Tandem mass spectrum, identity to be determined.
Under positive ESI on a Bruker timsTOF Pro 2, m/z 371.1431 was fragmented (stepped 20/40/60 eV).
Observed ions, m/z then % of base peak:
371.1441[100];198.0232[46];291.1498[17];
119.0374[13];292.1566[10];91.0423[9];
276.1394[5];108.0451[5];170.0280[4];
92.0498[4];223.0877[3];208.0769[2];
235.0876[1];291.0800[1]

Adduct [M+H]+ -> M = 371.1431 - 1.0073 = 370.1358 Da
The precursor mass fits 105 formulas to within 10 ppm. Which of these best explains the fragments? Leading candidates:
C17H23FN2O4S -1.2 ppm, 94%
C11H24FN6O3PS +1.6 ppm, 100%
C20H22N2O3S +1.9 ppm, 100%
C10H23FN8O2S2 -3.0 ppm, 96%
Equal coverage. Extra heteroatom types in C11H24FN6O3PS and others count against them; C20H22N2O3S stands (+1.9 ppm, RDBE 11).
How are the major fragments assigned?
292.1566 C19H20N2O+, loss of CH3O2S
291.1498 C19H19N2O+, loss of CH4O2S
276.1394 C19H18NO+, loss of CH5NO2S
223.0877 C14H11N2O+, loss of C6H12O2S
198.0232 C8H8NO3S+, loss of C12H15N
170.0280 C7H8NO2S+, loss of C13H15NO
119.0374 C7H5NO+, loss of C13H18NO2S
92.0498 C6H6N+, loss of C14H17NO3S
91.0423 C6H5N+, loss of C14H18NO3S
What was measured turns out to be CS(=O)(=O)Nc1cccc(C(=O)N2CC3(CCCC3)c3ccccc32)c1, i.e. C20H22N2O3S.
